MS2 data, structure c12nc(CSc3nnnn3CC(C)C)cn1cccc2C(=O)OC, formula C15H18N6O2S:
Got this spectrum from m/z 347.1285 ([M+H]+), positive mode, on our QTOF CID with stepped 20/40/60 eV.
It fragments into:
m/z 117.0455(3) C7H5N2+; 130.0532(2) C8H6N2+; 134.0064(2); 136.0400(4); 145.0403(3) C8H5N2O+; 161.0177(14) C8H5N2S+; 162.0252(15) C8H6N2S+; 162.9967(2); 177.0668(3) C9H9N2O2+; 189.0127(38) C9H5N2OS+; 189.0670(4) C10H9N2O2+; 207.0232(2) C9H7N2O2S+; 221.0389(100) C10H9N2O2S+; 347.1291(7) C15H19N6O2S+
